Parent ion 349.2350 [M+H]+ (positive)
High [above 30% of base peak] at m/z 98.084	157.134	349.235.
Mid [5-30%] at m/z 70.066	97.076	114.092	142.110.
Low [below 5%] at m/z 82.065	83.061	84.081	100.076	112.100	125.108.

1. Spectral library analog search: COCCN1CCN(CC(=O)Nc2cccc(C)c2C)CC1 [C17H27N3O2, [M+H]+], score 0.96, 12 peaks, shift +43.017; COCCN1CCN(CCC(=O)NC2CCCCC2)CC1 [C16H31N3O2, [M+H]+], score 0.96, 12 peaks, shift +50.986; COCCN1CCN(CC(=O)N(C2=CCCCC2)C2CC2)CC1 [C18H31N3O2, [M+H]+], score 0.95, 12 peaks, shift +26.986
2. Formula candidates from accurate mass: C19H31F3O2 (+0.3 ppm), C17H28N6O2 (+1.0 ppm), C16H33ClN4O2 (-4.3 ppm), C16H32N2O6 (+4.8 ppm); 22 CHNOPSFCl formulas within 10 ppm
3. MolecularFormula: C17H28N6O2
4. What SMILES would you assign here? COCCN1CCN(CC(=O)N2CCN(c3cnccn3)CC2)CC1
5. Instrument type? Bruker timsTOF Pro 2
6. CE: 20/40/60 eV combined
7. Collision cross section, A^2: 188.1
